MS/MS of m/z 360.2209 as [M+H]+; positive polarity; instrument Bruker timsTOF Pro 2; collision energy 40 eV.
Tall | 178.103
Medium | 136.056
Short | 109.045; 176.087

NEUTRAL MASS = 359.2121
FORMULA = C19H26FN5O
DIAGNOSTIC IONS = 109.045 = fluorobenzyl
GROUPS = alcohol, secondary amine, aniline nitrogen, benzene ring, pyrrolidine, aryl fluoride
SMILES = OC1CC(c2nnc[nH]2)CC1CNCc1c(F)cccc1N1CCCC1
